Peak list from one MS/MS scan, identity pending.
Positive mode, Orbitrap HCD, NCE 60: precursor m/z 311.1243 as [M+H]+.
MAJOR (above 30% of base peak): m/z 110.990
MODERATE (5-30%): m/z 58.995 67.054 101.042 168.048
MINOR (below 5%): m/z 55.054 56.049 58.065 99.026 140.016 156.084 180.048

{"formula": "C15H22N2OS2", "groups": "amide, tertiary amine, thioether, thiophene", "smiles": "O=C(c1cccs1)N1CCCN(C2CCSCC2)CC1"}
